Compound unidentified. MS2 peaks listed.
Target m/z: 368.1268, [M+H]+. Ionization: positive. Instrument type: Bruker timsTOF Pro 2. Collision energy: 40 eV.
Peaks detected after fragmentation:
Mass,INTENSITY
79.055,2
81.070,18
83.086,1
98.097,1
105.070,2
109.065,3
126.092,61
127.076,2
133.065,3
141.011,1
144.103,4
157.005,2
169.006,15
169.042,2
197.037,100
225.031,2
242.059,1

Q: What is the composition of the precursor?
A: C18H23ClNO5+
Q: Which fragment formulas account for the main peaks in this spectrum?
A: 197.037 C10H10ClO2+, 169.006 C8H6ClO2+, 144.103 C7H14NO2+, 126.092 C7H12NO+, 81.070 C6H9+
Q: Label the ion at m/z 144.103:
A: C7H14NO2+
Q: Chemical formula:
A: C18H22ClNO5
Q: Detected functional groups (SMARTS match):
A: carboxylic acid, amide, benzene ring, aryl chloride
Q: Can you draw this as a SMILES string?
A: c12cc(CC(=O)NC3CCC(C(=O)O)CC3)cc(Cl)c1OCCCO2
Q: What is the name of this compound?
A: 4-[2-(9-chloro-3,4-dihydro-2H-1,5-benzodioxepin-7-yl)acetamido]cyclohexane-1-carboxylic acid
